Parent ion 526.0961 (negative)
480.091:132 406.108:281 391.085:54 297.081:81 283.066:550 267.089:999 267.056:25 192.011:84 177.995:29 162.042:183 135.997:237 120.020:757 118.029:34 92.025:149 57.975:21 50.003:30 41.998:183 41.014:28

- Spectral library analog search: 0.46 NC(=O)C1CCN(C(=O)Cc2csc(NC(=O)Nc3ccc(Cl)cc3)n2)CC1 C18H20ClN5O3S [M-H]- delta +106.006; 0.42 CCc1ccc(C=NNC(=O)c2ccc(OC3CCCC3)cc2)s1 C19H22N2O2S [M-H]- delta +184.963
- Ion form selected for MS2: [M+HCOO]-
- Calculate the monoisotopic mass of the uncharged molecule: 481.0975
- Formula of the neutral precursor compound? C23H20ClN5O3S
- Peak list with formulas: 480.091 C23H19ClN5O3S-; 283.066 C14H11N4OS-; 41.998 CNO-
- What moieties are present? amide, methoxy, thioether, benzene ring, pyrimidine, aryl chloride
- Resolved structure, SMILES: COc1ccc(NC(=O)CSc2nc3nccnc3c(=O)n2Cc2ccc(C)cc2)cc1Cl
- MS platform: Orbitrap ID-X, MSn scans merged into one pseudo-MS2
- CE: stepped or merged NCE 15/20/40/60
